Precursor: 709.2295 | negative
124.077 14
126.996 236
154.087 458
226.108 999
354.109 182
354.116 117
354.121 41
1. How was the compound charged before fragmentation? [2M-H]-
2. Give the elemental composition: C17H22ClNO5
3. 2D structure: O=C(O)CCN(C(=O)CCOc1ccc(Cl)cc1)C1CCOCC1
4. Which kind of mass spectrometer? Bruker timsTOF Pro 2
5. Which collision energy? 20/40/60 eV combined
6. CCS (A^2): 264.0
